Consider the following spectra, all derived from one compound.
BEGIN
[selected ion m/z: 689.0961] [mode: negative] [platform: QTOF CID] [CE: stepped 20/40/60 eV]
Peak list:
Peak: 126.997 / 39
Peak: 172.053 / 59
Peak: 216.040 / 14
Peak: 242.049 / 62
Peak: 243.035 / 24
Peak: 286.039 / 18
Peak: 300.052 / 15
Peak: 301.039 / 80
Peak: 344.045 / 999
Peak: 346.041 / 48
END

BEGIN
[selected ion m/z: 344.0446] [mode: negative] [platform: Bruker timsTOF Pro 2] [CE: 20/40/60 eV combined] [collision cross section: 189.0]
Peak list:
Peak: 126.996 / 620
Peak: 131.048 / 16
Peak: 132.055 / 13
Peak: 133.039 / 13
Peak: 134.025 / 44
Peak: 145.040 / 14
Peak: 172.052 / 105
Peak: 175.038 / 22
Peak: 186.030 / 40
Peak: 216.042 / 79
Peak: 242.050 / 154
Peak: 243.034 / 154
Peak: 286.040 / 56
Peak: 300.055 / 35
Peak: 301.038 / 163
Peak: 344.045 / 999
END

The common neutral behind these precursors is 345.0517 from 689.0961 as [2M-H]-; 345.0519 from 344.0446 as [M-H]-.
formula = C16H12ClN3O4
fragments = from the [M-H]- precursor, 300.055 C15H11ClN3O2-, 216.042 C10H6N3O3-, 186.030 C9H4N3O2-, 172.052 C9H6N3O-, 126.996 C6H4ClO-
smiles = O=C(COc1ccc(Cl)cc1)Nc1cccc(-c2noc(=O)[nH]2)c1
